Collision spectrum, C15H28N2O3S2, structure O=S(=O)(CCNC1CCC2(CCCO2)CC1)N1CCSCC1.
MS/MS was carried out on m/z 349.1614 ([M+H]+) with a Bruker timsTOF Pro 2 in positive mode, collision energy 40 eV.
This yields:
• 67.055 → 5 [C5H7+],
• 77.039 → 12 [C6H5+],
• 79.055 → 38 [C6H7+],
• 91.055 → 7 [C7H7+],
• 93.070 → 67 [C7H9+],
• 95.086 → 11 [C7H11+],
• 97.065 → 23 [C6H9O+],
• 104.053 → 42 [C4H10NS+],
• 108.012 → 6 [C2H6NO2S+],
• 121.102 → 100 [C9H13+],
• 139.113 → 12 [C9H15O+],
• 168.139 → 39 [C10H18NO+],
• 182.031 → 4 [C5H12NO2S2+],
• 182.155 → 5 [C11H20NO+],
• 211.058 → 11,
• 246.117 → 10 [C11H20NO3S+]
